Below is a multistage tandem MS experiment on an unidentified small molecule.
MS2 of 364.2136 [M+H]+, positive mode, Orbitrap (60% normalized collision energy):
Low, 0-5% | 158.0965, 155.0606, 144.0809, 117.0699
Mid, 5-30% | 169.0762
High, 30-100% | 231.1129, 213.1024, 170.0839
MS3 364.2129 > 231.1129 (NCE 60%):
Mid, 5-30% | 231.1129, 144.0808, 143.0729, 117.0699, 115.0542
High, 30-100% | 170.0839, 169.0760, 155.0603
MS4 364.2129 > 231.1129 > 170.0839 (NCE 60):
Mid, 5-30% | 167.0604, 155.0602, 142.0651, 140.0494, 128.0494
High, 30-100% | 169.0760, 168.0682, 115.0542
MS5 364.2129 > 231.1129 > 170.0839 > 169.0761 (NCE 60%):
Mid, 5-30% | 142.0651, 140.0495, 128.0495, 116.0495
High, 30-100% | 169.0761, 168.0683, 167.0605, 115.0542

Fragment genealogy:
C21H26N5O+ -(C10H13)-> C11H13N5O+ -(H3N3O)-> C11H10N2+ -(H)-> C11H9N2+
formula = C21H25N5O
smiles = Cc1cc(C)cc(-n2nc(C(=O)N3CCCCC3c3cn[nH]c3)cc2C)c1
name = 1-[1-(3,5-dimethylphenyl)-5-methyl-1H-pyrazole-3-carbonyl]-2-(1H-pyrazol-4-yl)piperidine
